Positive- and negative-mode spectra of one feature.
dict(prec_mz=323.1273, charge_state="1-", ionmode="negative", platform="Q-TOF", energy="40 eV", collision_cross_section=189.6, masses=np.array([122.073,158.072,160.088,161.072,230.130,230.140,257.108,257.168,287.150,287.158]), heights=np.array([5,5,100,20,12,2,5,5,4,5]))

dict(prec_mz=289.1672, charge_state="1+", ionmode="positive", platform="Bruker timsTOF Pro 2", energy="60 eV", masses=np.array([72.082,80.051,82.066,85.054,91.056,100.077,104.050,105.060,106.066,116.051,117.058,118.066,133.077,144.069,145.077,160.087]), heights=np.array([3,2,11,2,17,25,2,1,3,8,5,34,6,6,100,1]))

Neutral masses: 288.1579 from 323.1273 as [M+Cl]-; 288.1599 from 289.1672 as [M+H]+.
Which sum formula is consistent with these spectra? C15H20N4O2
Annotate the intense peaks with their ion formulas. from the [M+Cl]- precursor, 287.150 C15H19N4O2-; 230.130 C13H16N3O-; 160.088 C9H10N3-; 158.072 C9H8N3-
Common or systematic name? (2R,3S)-2-methyl-N-[(5-methyl-1H-1,3-benzodiazol-2-yl)methyl]morpholine-3-carboxamide
Assigned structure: C1CNC(C(=O)NCc2nc3cc(C)ccc3[nH]2)C(C)O1
